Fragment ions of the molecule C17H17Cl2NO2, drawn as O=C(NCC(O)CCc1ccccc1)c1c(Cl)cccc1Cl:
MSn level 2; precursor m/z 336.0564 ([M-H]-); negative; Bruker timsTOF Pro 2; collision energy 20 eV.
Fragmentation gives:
116.0533 5%
131.0483 7%
144.9615 15% (C6H3Cl2-)
145.0666 16% (C10H9O-)
190.0873 100% (C11H12NO2-)
264.0589 5% (C17H11ClN-)
